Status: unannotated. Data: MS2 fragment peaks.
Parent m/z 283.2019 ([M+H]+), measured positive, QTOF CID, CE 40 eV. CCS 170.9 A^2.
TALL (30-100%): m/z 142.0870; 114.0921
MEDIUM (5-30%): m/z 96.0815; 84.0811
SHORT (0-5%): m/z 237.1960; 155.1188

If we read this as [M+H]+, the neutral should be 283.2019 - 1.0073 = 282.1946 Da.
Entry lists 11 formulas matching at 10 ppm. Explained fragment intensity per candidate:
C15H26N2O3 +1.0 ppm, 100%
C8H26N8OS -1.4 ppm, 87%
C13H23FN6 -7.8 ppm, 64%
m/z 237.1960 fits C15H26N2O3 (as C14H25N2O+) and rules out C8H26N8OS.
Fragment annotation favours C15H26N2O3, with a +1.0 ppm error and RDBE of 4.
Major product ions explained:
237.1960 C14H25N2O+, loss of formic acid (or H2O + CO) (CH2O2)
142.0870 C7H12NO2+, loss of C8H15NO
114.0921 C6H12NO+, loss of C9H15NO2
96.0815 C6H10N+, loss of C9H17NO3
84.0811 C5H10N+, loss of C10H17NO3; tetrahydropyridinium (piperidine type)
The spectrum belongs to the C15H26N2O3 compound CN(C(=O)CN1CCCCC1C(=O)O)C1CCCCC1.
